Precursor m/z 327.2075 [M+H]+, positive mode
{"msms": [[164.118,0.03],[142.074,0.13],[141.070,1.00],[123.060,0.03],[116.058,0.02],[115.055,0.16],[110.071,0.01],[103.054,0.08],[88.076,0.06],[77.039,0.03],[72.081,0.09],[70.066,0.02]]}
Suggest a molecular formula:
C20H26N2O2
Fragment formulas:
141.070 C11H9+, 88.076 C4H10NO+, 72.081 C4H10N+
Equivalents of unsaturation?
9
Anyone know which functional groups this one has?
amide, tertiary amine, benzene ring, morpholine
Compound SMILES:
CC(C)(CNC(=O)Cc1ccc2ccccc2c1)N1CCOCC1
What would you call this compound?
N-[2-methyl-2-(morpholin-4-yl)propyl]-2-(naphthalen-2-yl)acetamide
Instrument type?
Bruker timsTOF Pro 2
Which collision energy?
60 eV
Collision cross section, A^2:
182.1
